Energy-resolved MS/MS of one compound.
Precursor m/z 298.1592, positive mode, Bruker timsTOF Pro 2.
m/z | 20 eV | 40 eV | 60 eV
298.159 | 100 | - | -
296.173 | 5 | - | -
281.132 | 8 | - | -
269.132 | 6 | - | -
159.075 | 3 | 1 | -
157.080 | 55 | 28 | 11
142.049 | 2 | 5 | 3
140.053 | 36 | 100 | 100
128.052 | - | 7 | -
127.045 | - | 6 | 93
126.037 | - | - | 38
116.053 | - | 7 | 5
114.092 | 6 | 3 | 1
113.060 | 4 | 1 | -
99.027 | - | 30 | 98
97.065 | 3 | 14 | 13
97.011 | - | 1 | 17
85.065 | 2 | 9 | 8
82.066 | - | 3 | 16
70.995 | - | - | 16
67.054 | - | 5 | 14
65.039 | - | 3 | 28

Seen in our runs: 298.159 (C14H24N3O2S+) tops the low-energy scan, 140.053 (C7H10NS+) tops the high-energy scan.
What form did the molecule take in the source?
[M+H]+
Q: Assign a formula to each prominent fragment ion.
157.080 C7H13N2S+; 140.053 C7H10NS+; 127.045 C6H9NS+; 126.037 C6H8NS+; 97.065 C6H9O+; 97.011 C5H5S+; 82.066 C5H8N+; 67.054 C5H7+
Which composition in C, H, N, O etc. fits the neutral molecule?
C14H23N3O2S
Top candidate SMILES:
Cc1nc(C)c(CCNC(=O)C2(CN)CCOCC2)s1
